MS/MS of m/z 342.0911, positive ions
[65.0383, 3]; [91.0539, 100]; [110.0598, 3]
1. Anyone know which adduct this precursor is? [M+H]+
2. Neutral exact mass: 341.0834
3. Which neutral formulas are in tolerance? C10H15N9OS2 (-0.8 ppm), C17H15N3O3S (+1.2 ppm), C7H19ClF2N5O4P (+2.0 ppm); 45 CHNOPSFCl formulas within 5 ppm
4. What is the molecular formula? C17H15N3O3S
5. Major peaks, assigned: 91.0539 C7H7+
6. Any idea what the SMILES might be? Cc1ccn2c(=O)nc(SCC(=O)OCc3ccccc3)nc2c1
7. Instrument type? Orbitrap ID-X
8. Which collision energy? NCE 60%
